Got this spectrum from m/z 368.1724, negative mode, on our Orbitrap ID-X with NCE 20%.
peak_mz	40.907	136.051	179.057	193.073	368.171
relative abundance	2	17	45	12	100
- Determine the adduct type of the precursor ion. [M-H]-
- Exact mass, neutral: 369.1801
- Possible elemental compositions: C19H31NO2S2 (+0.1 ppm), C17H25F2N5S (-0.5 ppm), C15H27F3N3O2P (+1.0 ppm), C19H23N5O3 (-1.1 ppm), C13H24N9O2P (+1.7 ppm); 26 CHNOPSFCl formulas within 5 ppm
- Composition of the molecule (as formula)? C19H23N5O3
- Fragment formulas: 193.073 C8H9N4O2-, 179.057 C7H7N4O2-
- Likely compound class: Purines and purine derivatives
- Structure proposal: c1cc(C(C)CC)ccc1NC(=O)Cn1cnc2c1c(=O)n(C)c(=O)n2C
